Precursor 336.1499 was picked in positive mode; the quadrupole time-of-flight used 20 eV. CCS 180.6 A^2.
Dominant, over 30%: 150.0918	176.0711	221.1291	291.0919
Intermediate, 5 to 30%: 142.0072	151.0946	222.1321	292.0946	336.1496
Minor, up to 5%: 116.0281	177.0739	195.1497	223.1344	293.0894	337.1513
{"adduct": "[M+H]+", "neutral_mass": "335.1416", "precursor_ion": "C15H22N5O2S+", "fragments": "221.1291 C12H17N2O2+; 176.0711 C10H10NO2+; 150.0918 C9H12NO+", "formula": "C15H21N5O2S", "rdbe": "8", "groups": "methoxy, tertiary amine, urea, benzene ring", "smiles": "COc1ccccc1C(CNC(=O)Nc1nnc(C)s1)N(C)C"}
